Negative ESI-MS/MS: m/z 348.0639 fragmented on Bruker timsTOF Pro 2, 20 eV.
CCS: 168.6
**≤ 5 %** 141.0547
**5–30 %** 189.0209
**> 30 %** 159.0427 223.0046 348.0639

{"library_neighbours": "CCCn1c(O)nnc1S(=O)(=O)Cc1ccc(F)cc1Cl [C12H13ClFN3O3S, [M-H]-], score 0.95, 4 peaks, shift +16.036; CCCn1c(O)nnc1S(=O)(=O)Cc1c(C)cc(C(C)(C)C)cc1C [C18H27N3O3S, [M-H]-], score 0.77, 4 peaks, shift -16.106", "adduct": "[M-H]-", "formula": "C13H14F3N3O3S", "precursor_ion": "C13H13F3N3O3S-", "rdbe": "7", "smiles": "CCCn1c(O)nnc1S(=O)(=O)Cc1ccccc1C(F)(F)F"}
